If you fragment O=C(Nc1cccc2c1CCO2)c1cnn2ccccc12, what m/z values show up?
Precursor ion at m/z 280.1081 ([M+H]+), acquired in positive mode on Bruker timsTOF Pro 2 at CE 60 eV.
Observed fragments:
Dominant, > 30 % at m/z 90.0344, 117.0451, 145.0400.
Intermediate, 5–30 % at m/z 78.0344, 92.0501.
Minor, ≤ 5 % at m/z 63.0238, 89.0392, 119.0607.
